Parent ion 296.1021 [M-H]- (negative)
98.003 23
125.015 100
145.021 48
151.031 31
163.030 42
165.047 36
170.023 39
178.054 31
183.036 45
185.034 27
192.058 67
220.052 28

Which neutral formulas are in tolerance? C14H14F3N3O (+1.6 ppm), C11H16ClN7O (-3.7 ppm), C14H17F2N3S (-5.9 ppm), C7H11F4N9 (+6.8 ppm), C9H17F2N5O2S (+7.7 ppm); 33 CHNOPSFCl formulas within 10 ppm. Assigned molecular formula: C14H14F3N3O. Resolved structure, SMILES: FC(F)(F)c1ccc(C#N)cc1NC1CCC(=O)N(C)C1. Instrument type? Bruker timsTOF Pro 2. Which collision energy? 60 eV. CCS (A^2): 163.5.
